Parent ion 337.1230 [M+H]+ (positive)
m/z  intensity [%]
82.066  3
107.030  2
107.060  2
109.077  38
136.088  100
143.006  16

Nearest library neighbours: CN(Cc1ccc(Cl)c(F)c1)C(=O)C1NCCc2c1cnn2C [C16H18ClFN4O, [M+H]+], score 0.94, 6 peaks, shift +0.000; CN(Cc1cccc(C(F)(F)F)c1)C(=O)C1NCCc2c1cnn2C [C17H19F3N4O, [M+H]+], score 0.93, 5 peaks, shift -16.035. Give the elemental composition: C16H18ClFN4O. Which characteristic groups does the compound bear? amide; secondary amine; benzene ring; pyrazole; aryl fluoride; aryl chloride. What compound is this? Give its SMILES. CN(Cc1ccc(F)cc1Cl)C(=O)C1NCCc2c1cnn2C. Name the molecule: N-[(2-chloro-4-fluorophenyl)methyl]-N,1-dimethyl-1H,4H,5H,6H,7H-pyrazolo[4,3-c]pyridine-4-carboxamide. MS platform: Bruker timsTOF Pro 2. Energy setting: 60 eV. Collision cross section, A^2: 177.7.
